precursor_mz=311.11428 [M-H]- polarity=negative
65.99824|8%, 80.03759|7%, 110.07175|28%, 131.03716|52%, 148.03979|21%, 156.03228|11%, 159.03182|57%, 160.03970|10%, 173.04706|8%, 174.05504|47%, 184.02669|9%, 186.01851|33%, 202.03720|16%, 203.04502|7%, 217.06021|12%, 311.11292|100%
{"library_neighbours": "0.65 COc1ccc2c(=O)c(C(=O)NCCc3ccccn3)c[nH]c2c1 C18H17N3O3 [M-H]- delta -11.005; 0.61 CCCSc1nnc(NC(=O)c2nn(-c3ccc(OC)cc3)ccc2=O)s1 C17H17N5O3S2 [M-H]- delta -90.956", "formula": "C16H16N4O3", "fragments": "217.06021 C11H9N2O3-, 202.03720 C10H6N2O3-, 186.01851 C10H4NO3-, 184.02669 C10H4N2O2-, 174.05504 C10H8NO2-, 160.03970 C9H6NO2-, 156.03228 C9H4N2O-, 110.07175 C5H8N3-", "smiles": "COc1ccc2c(=O)c(C(=O)NCCc3cnc[nH]3)c[nH]c2c1", "instrument": "Orbitrap ID-X, MSn scans merged into one pseudo-MS2", "collision_energy": "stepped or merged NCE 20/40/45/60"}
